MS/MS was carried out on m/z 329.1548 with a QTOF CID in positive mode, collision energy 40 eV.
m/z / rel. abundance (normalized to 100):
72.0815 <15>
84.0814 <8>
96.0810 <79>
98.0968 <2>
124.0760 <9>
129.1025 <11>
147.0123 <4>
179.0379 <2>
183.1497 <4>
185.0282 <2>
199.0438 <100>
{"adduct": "[M+H]+", "neutral_mass": "328.1466", "precursor_ion": "C15H23ClFN4O+", "fragments": "199.0438 C9H9ClFN2+; 96.0810 C6H10N+; 72.0815 C4H10N+", "diagnostic_ions": "84.0814 = tetrahydropyridinium (piperidine type)", "formula": "C15H22ClFN4O", "rdbe": "6", "groups": "amide; tertiary amine; aniline nitrogen; pyridine; piperidine; aryl fluoride; aryl chloride", "smiles": "CCCNC(=O)CN1CCC(Nc2ncc(Cl)cc2F)CC1"}
